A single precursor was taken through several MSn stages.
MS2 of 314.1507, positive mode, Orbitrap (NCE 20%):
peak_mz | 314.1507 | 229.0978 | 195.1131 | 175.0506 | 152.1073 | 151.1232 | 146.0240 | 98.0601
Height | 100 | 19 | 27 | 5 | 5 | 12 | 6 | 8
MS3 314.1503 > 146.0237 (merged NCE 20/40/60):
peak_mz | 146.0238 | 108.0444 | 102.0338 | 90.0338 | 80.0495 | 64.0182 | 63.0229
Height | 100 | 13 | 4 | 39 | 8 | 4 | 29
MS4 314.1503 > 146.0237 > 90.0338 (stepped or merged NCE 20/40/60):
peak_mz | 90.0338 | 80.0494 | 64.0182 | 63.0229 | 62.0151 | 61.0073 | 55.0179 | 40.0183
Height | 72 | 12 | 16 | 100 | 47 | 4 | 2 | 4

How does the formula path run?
C17H20N3O3+ -(C9H16N2O)-> C8H4NO2+ -(C2O2)-> C6H4N+
1. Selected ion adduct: [M+H]+
2. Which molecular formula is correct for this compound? C17H19N3O3
3. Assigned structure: O=C(c1cc2ncccc2o1)N1CCCC(N2CCCC2=O)C1
